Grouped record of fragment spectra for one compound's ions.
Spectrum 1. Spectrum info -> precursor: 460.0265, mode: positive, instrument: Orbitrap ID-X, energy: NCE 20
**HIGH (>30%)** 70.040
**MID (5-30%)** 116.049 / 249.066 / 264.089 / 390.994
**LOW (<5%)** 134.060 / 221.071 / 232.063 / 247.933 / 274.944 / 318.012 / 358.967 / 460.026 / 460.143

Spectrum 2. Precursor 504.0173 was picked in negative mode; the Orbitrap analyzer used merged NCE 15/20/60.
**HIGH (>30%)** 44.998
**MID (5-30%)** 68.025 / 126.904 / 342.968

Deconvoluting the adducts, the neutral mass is 459.0192 from 460.0265 as [M+H]+, 459.0191 from 504.0173 as [M+HCOO]-.
Formula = C18H14IN5O2
Fragments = from the [M+HCOO]- precursor, 68.025 C2H2N3-
Smiles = COc1cc(C=Nn2cnnc2)cc(I)c1OCc1ccccc1C#N
Name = 2-({2-iodo-6-methoxy-4-[(E)-(4H-1,2,4-triazol-4-ylimino)methyl]phenoxy}methyl)benzonitrile
